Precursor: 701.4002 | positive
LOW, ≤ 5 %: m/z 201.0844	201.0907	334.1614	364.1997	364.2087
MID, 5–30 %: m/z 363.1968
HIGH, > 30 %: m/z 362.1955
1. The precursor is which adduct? [2M+Na]+
2. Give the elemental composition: C19H25N5O
3. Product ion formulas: 362.1955 C19H25N5NaO+
4. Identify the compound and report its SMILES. Cn1cnc(CNC(=O)C2C3CCC2(c2ccnn2C2CCC2)C3)c1
5. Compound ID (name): 1-(1-cyclobutyl-1H-pyrazol-5-yl)-N-[(1-methyl-1H-imidazol-4-yl)methyl]bicyclo[2.1.1]hexane-5-carboxamide
6. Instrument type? Bruker timsTOF Pro 2
7. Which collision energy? 60 eV
8. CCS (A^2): 262.4
